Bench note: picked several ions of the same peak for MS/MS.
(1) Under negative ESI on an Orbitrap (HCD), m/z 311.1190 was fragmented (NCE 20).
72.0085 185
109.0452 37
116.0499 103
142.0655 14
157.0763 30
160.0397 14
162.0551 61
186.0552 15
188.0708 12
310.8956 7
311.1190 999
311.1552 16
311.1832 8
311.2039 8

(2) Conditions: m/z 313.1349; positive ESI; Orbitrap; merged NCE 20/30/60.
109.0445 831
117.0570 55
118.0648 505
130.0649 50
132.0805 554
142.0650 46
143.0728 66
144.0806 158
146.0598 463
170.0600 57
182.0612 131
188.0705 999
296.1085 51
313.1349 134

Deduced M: 312.1263 from 311.1190 as [M-H]-, 312.1276 from 313.1349 as [M+H]+.
formula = C18H17FN2O2
fragments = from the [M+H]+ precursor, 188.0705 C11H10NO2+, 146.0598 C9H8NO+, 132.0805 C9H10N+, 118.0648 C8H8N+, 109.0445 C7H6F+
smiles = O=C(O)C(Cc1c[nH]c2ccccc12)NCc1ccccc1F
name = N-(2-fluorobenzyl)tryptophan
